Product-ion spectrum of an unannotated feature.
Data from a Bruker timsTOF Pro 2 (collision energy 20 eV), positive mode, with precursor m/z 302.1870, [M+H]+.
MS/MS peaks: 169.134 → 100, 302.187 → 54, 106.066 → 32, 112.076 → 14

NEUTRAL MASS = 301.1790
PRECURSOR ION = C17H24N3O2+
FRAGMENTS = 169.134 C9H17N2O+; 112.076 C6H10NO+; 106.066 C7H8N+
FORMULA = C17H23N3O2
RDBE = 8
GROUPS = amide; aniline nitrogen; benzene ring; piperidine
SMILES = O=C(NC1CC1)C1CCN(C(=O)CNc2ccccc2)CC1
